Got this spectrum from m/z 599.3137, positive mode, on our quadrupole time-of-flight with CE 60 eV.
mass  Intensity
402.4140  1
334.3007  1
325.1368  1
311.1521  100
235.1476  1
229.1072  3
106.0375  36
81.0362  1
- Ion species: [2M+Na]+
- Monoisotopic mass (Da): 288.1620
- Formula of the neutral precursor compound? C12H24N4O2S
- Putative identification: 2,3,3-trimethyl-N-[1-(4-methyl-4H-1,2,4-triazol-3-yl)ethyl]butane-1-sulfonamide
- Any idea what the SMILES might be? CC(NS(=O)(=O)CC(C)C(C)(C)C)c1nncn1C
